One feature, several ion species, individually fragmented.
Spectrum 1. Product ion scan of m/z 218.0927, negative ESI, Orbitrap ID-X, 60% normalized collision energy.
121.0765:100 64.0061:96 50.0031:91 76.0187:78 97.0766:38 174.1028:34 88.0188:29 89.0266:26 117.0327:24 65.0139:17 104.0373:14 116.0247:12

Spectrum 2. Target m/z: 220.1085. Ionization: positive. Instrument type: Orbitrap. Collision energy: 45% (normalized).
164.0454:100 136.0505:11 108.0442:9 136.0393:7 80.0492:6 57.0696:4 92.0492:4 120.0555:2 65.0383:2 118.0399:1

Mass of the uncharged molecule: 219.1000 from 218.0927 as [M-H]-, 219.1012 from 220.1085 as [M+H]+.
formula	C11H13N3O2
fragments	from the [M+H]+ precursor, 164.0454 C7H6N3O2+, 136.0505 C6H6N3O+, 57.0696 C4H9+
smiles	CC(C)Cn1ncc2cc(C(=O)O)cnc21
